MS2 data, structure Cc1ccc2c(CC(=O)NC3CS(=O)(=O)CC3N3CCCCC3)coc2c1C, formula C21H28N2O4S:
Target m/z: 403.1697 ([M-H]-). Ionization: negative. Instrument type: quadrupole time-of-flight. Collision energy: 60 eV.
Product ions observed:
185.0602 ... 1000
157.0659 ... 562
78.9867 ... 417
147.0810 ... 189
228.1026 ... 166
145.0637 ... 138
228.1062 ... 111
202.0881 ... 109
187.0959 ... 103
63.9643 ... 90
174.0591 ... 63
254.1148 ... 60
186.0688 ... 55
201.0774 ... 54
186.0928 ... 48
252.1033 ... 47
CCS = 196.5
